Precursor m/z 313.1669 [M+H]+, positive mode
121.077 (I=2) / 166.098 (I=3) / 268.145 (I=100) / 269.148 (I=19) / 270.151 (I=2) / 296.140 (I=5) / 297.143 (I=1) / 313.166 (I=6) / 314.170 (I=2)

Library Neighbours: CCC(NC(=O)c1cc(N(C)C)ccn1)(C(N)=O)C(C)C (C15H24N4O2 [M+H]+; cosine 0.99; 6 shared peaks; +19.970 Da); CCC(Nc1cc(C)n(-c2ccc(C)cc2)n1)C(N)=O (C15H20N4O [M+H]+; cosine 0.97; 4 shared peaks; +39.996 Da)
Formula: C17H20N4O2
Precursor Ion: C17H21N4O2+
Fragments: 296.140 C17H18N3O2+; 268.145 C16H18N3O+; 166.098 C8H12N3O+
Neutral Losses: H3N (ammonia) to 296.140, CH3NO (formamide (or NH3 + CO)) to 268.145
Rdbe: 10
Groups: amide, benzene ring, pyridine
Smiles: CN(C)c1ccnc(C(=O)NC(C)(C(N)=O)c2ccccc2)c1
Instrument: Bruker timsTOF Pro 2
Collision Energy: 20 eV
Ccs: 177.2
